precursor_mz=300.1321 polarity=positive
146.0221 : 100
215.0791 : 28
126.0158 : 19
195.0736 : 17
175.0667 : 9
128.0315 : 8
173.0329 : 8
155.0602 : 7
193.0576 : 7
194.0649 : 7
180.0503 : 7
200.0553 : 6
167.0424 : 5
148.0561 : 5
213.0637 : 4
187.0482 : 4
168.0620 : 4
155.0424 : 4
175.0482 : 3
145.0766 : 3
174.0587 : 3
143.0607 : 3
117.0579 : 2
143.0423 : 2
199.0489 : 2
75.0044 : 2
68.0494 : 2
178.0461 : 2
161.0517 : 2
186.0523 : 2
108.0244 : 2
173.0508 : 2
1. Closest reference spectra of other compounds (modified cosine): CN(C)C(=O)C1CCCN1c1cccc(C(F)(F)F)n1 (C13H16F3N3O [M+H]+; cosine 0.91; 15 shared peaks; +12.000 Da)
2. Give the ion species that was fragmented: [M+H]+
3. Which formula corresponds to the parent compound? C14H16F3N3O
4. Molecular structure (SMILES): O=C(NC1CC1)C1CCCN1c1cccc(C(F)(F)F)n1
5. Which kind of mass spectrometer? Bruker timsTOF Pro 2
6. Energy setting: 60 eV
7. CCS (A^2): 162.6
